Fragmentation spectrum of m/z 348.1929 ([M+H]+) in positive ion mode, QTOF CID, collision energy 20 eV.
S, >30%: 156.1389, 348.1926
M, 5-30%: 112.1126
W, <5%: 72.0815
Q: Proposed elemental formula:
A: C18H25N3O4
Q: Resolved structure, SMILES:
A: CC(C)C(NC1CCOCC1)C(=O)Nc1ccc2oc(=O)n(C)c2c1
